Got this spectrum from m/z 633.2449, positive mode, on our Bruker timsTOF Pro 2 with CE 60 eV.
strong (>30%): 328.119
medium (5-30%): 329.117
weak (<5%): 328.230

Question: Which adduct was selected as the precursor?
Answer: [2M+Na]+
Question: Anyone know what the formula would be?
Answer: C14H16FN5O2
